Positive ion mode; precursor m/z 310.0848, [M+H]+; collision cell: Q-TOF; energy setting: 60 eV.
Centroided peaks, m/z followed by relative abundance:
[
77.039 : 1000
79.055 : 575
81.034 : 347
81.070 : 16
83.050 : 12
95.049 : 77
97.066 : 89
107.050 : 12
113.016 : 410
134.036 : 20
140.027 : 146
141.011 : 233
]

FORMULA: C15H16ClNO4
SMILES: C1CC2OC1CC2C(=O)NC(C(=O)O)c1ccc(Cl)cc1
